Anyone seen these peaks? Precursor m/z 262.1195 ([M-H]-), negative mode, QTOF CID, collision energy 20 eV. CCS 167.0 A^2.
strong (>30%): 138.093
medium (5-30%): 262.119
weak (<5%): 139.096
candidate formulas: C13H17N3O3 (-0.8 ppm), C10H18FN3O4 (-5.2 ppm), C11H22NO4P (-7.1 ppm); 11 CHNOPSFCl formulas within 10 ppm
formula: C13H17N3O3
fragments: 138.093 C8H12NO-
smiles: C1CCCC2C1C2C(=O)Nc1ccn(CC(=O)O)n1
